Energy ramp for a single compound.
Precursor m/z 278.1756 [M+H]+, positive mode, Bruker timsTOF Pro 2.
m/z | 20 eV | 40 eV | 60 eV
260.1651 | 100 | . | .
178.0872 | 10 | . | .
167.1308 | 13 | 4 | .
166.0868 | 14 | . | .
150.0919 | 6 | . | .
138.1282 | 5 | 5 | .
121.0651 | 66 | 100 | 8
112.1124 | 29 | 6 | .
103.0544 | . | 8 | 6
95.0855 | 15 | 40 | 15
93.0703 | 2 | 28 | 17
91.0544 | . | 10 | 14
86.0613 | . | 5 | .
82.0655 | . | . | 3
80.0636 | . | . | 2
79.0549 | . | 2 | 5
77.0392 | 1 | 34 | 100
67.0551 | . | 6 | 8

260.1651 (C16H22NO2+) is most intense at low collision energy but is overtaken by 77.0392 (C6H5+) at high collision energy.
1. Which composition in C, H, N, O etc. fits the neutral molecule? C16H23NO3
2. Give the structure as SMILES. CC(Oc1ccccc1)C(=O)NCC1CCCCC1O
